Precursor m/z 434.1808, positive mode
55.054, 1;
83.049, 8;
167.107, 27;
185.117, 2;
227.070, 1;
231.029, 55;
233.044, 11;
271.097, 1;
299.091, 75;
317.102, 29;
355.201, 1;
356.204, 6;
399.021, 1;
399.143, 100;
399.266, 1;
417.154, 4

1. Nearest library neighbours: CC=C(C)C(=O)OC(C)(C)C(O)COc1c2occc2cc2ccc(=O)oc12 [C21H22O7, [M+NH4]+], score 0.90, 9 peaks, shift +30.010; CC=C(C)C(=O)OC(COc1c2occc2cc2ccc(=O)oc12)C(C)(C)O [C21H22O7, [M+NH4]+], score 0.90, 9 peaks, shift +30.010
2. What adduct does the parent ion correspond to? [M+NH4]+
3. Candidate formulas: C20H26F2O5S (+0.2 ppm), C22H24O8 (-0.3 ppm), C10H24F4N6O5S (+1.1 ppm), C17H34Cl2N2OS2 (-4.8 ppm); 91 CHNOPSFCl formulas within 5 ppm
4. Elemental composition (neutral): C22H24O8
5. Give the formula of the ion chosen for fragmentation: C22H28NO8+
6. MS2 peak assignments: 399.143 C22H23O7+, 317.102 C17H17O6+, 299.091 C17H15O5+, 231.029 C12H7O5+, 167.107 C10H15O2+
7. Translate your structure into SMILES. CC=C(C)C(=O)OC(COc1c2occc2c(OC)c2ccc(=O)oc12)C(C)(C)O
8. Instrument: Orbitrap ID-X
9. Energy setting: NCE 15%
